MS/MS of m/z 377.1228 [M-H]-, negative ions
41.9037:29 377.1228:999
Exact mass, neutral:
378.1304
Which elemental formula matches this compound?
C18H17F3N4O2
Formula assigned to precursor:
C18H16F3N4O2-
MS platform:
Orbitrap ID-X
Which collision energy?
20% (normalized)
